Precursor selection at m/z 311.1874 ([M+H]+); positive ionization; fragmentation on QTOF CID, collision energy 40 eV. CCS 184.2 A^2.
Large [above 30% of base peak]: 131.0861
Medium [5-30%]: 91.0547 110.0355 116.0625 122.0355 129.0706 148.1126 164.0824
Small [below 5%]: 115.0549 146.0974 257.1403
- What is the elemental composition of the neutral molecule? C18H22N4O
- Structural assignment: CCC1c2ccccc2CN1C(=O)Nc1cnn(CC2CC2)c1
- Name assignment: N-[1-(cyclopropylmethyl)-1H-pyrazol-4-yl]-1-ethyl-2,3-dihydro-1H-isoindole-2-carboxamide
